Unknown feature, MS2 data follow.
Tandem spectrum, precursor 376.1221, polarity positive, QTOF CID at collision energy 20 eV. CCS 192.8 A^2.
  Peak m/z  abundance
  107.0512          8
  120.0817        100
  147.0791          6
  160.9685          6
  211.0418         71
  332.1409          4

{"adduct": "[M+H]+", "fragments": "211.0418 C10H11O3S+, 147.0791 C10H11O+, 120.0817 C8H10N+", "diagnostic_ions": "120.0817 = phenylalanine immonium", "formula": "C19H21NO5S", "rdbe": "10", "smiles": "CC1(C)Cc2cc(S(=O)(=O)NC(Cc3ccccc3)C(=O)O)ccc2O1", "name": "(2S)-2-(2,2-dimethyl-2,3-dihydro-1-benzofuran-5-sulfonamido)-3-phenylpropanoic acid"}
